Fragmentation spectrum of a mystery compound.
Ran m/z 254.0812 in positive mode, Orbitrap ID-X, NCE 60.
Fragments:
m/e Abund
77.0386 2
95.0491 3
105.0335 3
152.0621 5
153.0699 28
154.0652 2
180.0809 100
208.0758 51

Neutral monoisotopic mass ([M+H]+): 254.0812 - 1.0073 = 253.0739 Da
How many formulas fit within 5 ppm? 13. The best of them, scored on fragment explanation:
C15H11NO3 +0.1 ppm, 100%
C6H13FN5O3P -0.3 ppm, 100%
C7H12F5NO3 +0.7 ppm, 26%
C7H13ClFN5O2 -1.0 ppm, 28%
C9H12N5O2P +4.2 ppm, 74%
Coverage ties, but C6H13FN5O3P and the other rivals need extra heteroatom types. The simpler C15H11NO3 is right (+0.1 ppm; RDBE 11).
Going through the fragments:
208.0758 C14H10NO+, loss of formic acid (or H2O + CO) (CH2O2)
180.0809 C13H10N+, loss of C2H2O3
Structural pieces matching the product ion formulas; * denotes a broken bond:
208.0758 *Cc1cccc2oc(-c3ccccc3)nc12
These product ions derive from O=C(O)Cc1cccc2oc(-c3ccccc3)nc12, molecular formula C15H11NO3.
